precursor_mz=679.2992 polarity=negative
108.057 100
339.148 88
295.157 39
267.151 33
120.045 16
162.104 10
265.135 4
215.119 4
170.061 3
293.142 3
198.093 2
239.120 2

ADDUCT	[2M-H]-
NEUTRAL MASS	340.1535
FORMULA	C18H20N4O3
RDBE	11
GROUPS	carboxylic acid, amide, benzene ring, piperidine
SMILES	CN(c1cccnn1)C1CCN(C(=O)c2cccc(C(=O)O)c2)CC1
INSTRUMENT	Bruker timsTOF Pro 2
COLLISION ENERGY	60 eV
CCS	267.8
